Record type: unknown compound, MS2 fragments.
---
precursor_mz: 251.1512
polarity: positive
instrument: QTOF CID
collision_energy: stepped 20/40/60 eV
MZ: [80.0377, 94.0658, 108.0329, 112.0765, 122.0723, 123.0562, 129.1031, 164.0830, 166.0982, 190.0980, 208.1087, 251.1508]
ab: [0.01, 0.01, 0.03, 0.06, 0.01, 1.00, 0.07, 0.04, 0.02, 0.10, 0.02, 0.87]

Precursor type [M+H]+; M(neutral) = 251.1512 - 1.0073 = 250.1439 Da.
Formula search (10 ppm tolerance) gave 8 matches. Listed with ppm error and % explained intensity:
C9H19FN4O3 -0.8 ppm, 19%
C10H23N2O3P -2.8 ppm, 13%
C12H18N4O2 +3.8 ppm, 100%
C7H19ClN8 +7.2 ppm, 96%
C9H22N4O2S -9.7 ppm, 10%
Formula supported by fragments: C12H18N4O2, +3.8 ppm, RDBE 6.
Observed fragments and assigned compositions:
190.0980 C10H12N3O+, loss of C2H7NO
164.0830 C8H10N3O+, loss of morpholine (C4H9NO)
129.1031 C6H13N2O+, loss of C6H6N2O
123.0562 C6H7N2O+, loss of C6H12N2O
112.0765 C6H10NO+, loss of C6H9N3O
Record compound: 3-[(4aR,7aS)-octahydropyrrolo[3,4-b][1,4]oxazine-4-carbonyl]-5-ethyl-1H-pyrazole [C12H18N4O2] CCc1cc(C(=O)N2CCOC3CNCC32)n[nH]1
